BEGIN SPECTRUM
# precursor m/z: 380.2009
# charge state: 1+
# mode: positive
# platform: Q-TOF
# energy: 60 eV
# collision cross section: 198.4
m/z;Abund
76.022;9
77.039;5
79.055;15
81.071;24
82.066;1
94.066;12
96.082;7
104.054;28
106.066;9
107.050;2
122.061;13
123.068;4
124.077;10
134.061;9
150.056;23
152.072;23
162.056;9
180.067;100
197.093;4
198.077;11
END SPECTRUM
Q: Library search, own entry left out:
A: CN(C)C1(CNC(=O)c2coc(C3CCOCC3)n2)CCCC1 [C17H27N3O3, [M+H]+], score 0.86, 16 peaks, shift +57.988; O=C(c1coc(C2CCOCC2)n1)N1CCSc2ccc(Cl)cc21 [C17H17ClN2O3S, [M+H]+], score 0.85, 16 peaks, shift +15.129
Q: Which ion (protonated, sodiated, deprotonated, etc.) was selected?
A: [M+H]+
Q: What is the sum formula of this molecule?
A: C19H29N3O3S
Q: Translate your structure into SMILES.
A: O=C(NCC1(N2CCSCC2)CCCC1)c1coc(C2CCOCC2)n1
Q: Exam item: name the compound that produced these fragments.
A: 2-(oxan-4-yl)-N-{[1-(thiomorpholin-4-yl)cyclopentyl]methyl}-1,3-oxazole-4-carboxamide
